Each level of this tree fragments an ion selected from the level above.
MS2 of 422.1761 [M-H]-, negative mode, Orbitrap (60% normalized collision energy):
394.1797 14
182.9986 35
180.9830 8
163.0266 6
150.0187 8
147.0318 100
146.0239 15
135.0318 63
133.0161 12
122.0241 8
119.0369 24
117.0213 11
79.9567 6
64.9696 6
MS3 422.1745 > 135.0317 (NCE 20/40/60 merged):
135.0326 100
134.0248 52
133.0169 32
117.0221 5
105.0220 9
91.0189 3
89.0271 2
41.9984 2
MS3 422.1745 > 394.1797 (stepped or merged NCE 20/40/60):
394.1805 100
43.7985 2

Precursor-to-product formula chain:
C20H28N3O5S- -(C13H23N2O3S)-> C7H5NO2-
C20H28N3O5S- -(CO)-> C19H28N3O4S-
FORMULA	C20H29N3O5S
SMILES	CCCN(CCC)C(=O)C1CCN(S(=O)(=O)c2ccc3c(c2)NC(=O)CO3)CC1
